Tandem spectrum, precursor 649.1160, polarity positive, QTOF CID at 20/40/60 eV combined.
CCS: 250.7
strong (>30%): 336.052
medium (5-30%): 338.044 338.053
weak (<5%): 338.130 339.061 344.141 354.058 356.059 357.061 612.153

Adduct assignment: [2M+Na]+
Give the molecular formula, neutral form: C16H12ClN3O2
Determine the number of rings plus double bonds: 12
